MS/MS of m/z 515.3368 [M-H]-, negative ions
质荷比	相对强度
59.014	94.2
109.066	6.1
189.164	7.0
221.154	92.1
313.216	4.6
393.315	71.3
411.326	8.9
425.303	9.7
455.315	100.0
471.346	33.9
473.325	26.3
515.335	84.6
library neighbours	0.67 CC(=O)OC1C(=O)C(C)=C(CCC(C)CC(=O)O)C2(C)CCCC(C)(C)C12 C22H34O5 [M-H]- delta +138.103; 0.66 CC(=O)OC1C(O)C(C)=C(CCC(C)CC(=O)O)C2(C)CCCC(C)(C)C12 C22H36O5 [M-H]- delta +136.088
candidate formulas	C28H40N10 (+0.6 ppm), C31H48O6 (-2.0 ppm), C27H44F4N4O (-2.0 ppm), C29H48ClF3N2 (-3.4 ppm); 52 CHNOPSFCl formulas within 5 ppm
formula	C31H48O6
precursor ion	C31H47O6-
fragments	455.315 C29H43O4-, 221.154 C14H21O2-, 59.014 C2H3O2-
neutral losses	C2H4O2 (acetic acid) to 455.315
rdbe	8
groups	carboxylic acid, ester, alcohol, steroid-type tetracycle, prenyl
name	fusidic acid
smiles	CC(=O)OC1CC2(C)C(CC(O)C3C4(C)CCC(O)C(C)C4CCC32C)C1=C(CCC=C(C)C)C(=O)O
reported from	Escherichia coli
instrument	Orbitrap ID-X
collision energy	NCE 20%
